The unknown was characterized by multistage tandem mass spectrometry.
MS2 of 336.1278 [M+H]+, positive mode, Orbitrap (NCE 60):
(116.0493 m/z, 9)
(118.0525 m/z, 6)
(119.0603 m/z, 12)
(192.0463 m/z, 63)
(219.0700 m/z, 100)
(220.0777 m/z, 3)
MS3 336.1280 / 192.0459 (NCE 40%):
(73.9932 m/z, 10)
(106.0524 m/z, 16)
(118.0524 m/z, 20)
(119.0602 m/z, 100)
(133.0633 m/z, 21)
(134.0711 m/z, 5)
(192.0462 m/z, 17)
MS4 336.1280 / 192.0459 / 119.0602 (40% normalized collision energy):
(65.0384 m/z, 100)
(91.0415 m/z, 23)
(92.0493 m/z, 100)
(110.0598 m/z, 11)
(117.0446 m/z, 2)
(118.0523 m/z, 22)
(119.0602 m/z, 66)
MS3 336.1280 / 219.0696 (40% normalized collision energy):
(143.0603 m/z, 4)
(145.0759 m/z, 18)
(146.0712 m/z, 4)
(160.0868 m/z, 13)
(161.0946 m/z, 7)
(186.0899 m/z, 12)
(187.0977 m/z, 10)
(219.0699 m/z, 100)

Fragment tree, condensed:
C18H18N5S+, minus C10H10N gives C8H8N4S+
C18H18N5S+, minus C8H7N gives C10H11N4S+
Question: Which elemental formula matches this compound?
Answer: C18H17N5S
Question: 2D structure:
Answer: CCn1c(SCc2ccccc2C#N)nnc1-c1ccc(N)cc1
Question: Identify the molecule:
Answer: 2-({[5-(4-aminophenyl)-4-ethyl-4H-1,2,4-triazol-3-yl]sulfanyl}methyl)benzonitrile
